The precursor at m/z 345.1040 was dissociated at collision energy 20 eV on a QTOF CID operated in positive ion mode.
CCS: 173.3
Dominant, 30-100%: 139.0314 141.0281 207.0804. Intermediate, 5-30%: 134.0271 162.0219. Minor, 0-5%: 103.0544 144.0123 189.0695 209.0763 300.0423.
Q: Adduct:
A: [M+H]+
Q: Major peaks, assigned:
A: 162.0219 C5H8NO3S+, 139.0314 C8H8Cl+, 134.0271 C4H8NO2S+
Q: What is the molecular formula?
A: C15H21ClN2O3S
Q: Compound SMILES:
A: CC(NC(=O)CS(=O)C(C)c1ccccc1Cl)C(=O)N(C)C
